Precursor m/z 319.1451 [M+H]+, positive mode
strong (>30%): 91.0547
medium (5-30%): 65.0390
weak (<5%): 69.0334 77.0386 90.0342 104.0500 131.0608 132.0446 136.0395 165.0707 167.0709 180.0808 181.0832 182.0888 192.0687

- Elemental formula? C20H18N2O2
- Fragment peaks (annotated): 165.0707 C13H9+; 132.0446 C8H6NO+; 91.0547 C7H7+; 77.0386 C6H5+
- Do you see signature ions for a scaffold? 91.0547 = benzyl/tropylium, 77.0386 = phenyl
- Structure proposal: O=C(Nc1ccccc1Cc1ccccc1)c1cc(C2CC2)on1
- Title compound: N-(2-benzylphenyl)-5-cyclopropyl-1,2-oxazole-3-carboxamide
- Instrument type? Bruker timsTOF Pro 2
- Energy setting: 60 eV
- Collision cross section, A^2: 172.8
